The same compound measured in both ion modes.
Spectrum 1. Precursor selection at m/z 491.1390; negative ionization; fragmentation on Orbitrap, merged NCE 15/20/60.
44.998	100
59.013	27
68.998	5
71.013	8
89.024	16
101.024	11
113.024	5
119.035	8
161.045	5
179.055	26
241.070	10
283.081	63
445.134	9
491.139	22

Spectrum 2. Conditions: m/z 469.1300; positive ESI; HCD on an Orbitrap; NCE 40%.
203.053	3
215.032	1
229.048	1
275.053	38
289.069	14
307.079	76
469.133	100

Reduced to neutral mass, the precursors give 446.1408 from 491.1390 as [M+HCOO]-, 446.1408 from 469.1300 as [M+Na]+.
Formula: C19H26O12
Fragments: from the [M+HCOO]- precursor, 283.081 C13H15O7-; 179.055 C6H11O6-; 89.024 C3H5O3-; 59.013 C2H3O2-; 44.998 CHO2-
Class: Prenol lipids / Terpene glycosides
Name: Daphylloside
Smiles: COC(=O)C1=COC(OC2OC(CO)C(O)C(O)C2O)C2C(COC(C)=O)=CC(O)C12
Reported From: Galium mollugo, Oldenlandia herbacea, Galium macedonicum, Galium album and others
